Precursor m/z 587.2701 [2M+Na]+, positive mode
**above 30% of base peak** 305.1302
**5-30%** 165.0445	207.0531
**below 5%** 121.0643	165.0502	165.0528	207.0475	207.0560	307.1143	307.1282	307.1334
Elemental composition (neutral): C14H22N2O2S. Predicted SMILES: CN(CCc1nccs1)C(=O)CC1(O)CCCCC1. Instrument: Bruker timsTOF Pro 2. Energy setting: 60 eV. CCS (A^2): 229.1.
